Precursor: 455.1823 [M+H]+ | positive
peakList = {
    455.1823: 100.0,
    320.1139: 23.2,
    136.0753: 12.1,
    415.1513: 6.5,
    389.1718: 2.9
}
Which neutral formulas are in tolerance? C25H22N6O3 (-0.7 ppm), C17H31F4O7P (+1.5 ppm), C14H32F2N4O6S2 (+4.2 ppm), C23H21F3N6O (+4.7 ppm); 121 CHNOPSFCl formulas within 5 ppm
Determine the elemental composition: C25H22N6O3
Which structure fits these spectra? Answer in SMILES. CC#CC(=O)N1CCC(n2c(=O)n(-c3ccc(Oc4ccccc4)cc3)c3c(N)ncnc32)C1
Best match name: Tirabrutinib
Instrument: Orbitrap ID-X
Energy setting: NCE 20%
